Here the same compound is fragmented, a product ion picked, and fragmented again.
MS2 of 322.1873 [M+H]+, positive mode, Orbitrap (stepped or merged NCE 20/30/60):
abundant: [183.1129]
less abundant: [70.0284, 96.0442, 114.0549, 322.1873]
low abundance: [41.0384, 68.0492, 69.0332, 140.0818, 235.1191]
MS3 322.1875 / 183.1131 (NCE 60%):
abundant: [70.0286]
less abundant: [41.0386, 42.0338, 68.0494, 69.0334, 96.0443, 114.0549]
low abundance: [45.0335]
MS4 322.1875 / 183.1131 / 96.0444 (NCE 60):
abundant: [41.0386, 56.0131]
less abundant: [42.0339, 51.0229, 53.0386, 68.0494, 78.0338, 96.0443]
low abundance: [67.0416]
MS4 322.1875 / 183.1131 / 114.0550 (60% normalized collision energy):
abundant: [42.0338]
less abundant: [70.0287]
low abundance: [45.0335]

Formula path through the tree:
C15H24N5O3+, minus C6H9N3O gives C9H15N2O2+, minus C4H9NO gives C5H6NO+
C15H24N5O3+, minus C6H9N3O gives C9H15N2O2+, minus C4H7N gives C5H8NO2+
What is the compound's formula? C15H23N5O3
Molecular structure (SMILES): C1COCCN1C(=O)N1CCC(Oc2ccc(N(C)C)nn2)C1
